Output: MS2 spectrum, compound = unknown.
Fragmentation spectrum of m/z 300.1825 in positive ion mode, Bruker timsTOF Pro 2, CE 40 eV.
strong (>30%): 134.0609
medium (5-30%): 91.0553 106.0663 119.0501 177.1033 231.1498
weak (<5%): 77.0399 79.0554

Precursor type [M+H]+; M(neutral) = 300.1825 - 1.0073 = 299.1752 Da.
Only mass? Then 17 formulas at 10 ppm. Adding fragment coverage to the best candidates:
C13H22FN5O2 -1.8 ppm, 100%
C16H21N5O +2.0 ppm, 100%
C14H26N3O2P -3.5 ppm, 96%
C13H25N5OS -9.2 ppm, 100%
Coverage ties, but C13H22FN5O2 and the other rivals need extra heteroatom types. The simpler C16H21N5O is right (+2.0 ppm; RDBE 9).
Candidate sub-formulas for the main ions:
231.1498 C14H19N2O+, loss of C2H3N3
177.1033 C10H13N2O+, loss of C6H9N3
134.0609 C8H8NO+, loss of C8H14N4
119.0501 C8H7O+, loss of C8H15N5
106.0663 C7H8N+, loss of C9H14N4O
91.0553 C7H7+, loss of C9H15N5O; benzyl/tropylium
79.0554 C6H7+, loss of C10H15N5O
So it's c1ccc(CN2CCCC(Cn3cncn3)C2)cc1C(N)=O, which fits C16H21N5O.
